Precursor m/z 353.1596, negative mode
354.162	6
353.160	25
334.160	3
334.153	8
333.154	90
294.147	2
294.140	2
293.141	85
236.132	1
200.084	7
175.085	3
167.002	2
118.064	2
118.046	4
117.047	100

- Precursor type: [M-H]-
- Which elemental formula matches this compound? C17H21F3N4O
- For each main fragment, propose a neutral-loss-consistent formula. 333.154 C17H19F2N4O-; 293.141 C17H17N4O-; 200.084 C11H10N3O-
- Notes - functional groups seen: urea; benzene ring; piperidine; imidazole; trifluoromethyl
- Which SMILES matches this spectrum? O=C(NCCCn1cnc2ccccc21)N1CCCC(C(F)(F)F)C1
- Which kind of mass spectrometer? Bruker timsTOF Pro 2
- Collision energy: 20 eV
- Collision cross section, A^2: 183.4
